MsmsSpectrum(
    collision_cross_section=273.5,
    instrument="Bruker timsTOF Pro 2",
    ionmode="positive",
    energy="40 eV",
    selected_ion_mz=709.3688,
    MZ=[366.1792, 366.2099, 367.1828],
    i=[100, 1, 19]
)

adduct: [2M+Na]+
neutral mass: 343.1896
formula: C19H25N3O3
fragments: 366.1792 C19H25N3NaO3+
